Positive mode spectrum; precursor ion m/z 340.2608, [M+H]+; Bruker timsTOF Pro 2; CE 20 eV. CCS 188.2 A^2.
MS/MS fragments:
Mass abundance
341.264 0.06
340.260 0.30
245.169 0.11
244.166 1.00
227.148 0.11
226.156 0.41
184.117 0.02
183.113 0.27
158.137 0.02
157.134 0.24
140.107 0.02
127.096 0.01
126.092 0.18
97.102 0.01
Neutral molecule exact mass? 339.2522. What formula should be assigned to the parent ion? C18H34N3O3+. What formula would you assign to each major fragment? 244.166 C11H22N3O3+; 226.156 C11H20N3O2+; 183.113 C9H15N2O2+; 157.134 C8H17N2O+; 126.092 C7H12NO+. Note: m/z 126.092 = C7H12NO+. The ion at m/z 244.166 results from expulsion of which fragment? C7H12. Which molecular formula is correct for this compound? C18H33N3O3. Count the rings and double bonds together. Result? 4. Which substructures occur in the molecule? amide, urea, piperidine. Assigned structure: CNC(=O)CC1CCN(C(=O)NCCOC2CCCCC2C)CC1.
